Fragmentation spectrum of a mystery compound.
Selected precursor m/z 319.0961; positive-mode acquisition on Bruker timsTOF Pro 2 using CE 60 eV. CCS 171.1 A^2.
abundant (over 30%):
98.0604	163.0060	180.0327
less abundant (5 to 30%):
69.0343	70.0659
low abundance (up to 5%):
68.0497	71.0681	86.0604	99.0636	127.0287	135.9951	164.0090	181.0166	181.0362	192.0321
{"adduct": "[M+H]+", "diagnostic_ions": "70.0659 = pyrrolinium (proline/pyrrolidine immonium)", "formula": "C15H15ClN4O2", "rdbe": "10", "groups": "amide, lactam, pyridine, aryl chloride", "smiles": "O=C(CCN1CCCC1=O)Nc1ccc2cc(Cl)cnc2n1"}
